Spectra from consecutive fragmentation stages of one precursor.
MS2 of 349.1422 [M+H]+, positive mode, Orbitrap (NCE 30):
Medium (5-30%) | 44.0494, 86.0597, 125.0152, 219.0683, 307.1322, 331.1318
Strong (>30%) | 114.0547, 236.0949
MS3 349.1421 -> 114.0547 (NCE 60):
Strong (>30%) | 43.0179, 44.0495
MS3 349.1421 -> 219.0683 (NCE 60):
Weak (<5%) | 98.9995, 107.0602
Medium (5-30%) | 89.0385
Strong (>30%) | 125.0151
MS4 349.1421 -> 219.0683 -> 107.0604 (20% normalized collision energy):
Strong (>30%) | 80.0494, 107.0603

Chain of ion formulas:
C17H22ClN4O2+ -(C12H14ClN3)-> C5H8NO2+
C17H22ClN4O2+ -(C5H10N2O2)-> C12H12ClN2+ -(C6H5Cl)-> C6H7N2+
FORMULA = C17H21ClN4O2
SMILES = CC(=O)N(C)CC(=O)NCCc1cn(Cc2ccc(Cl)cc2)cn1
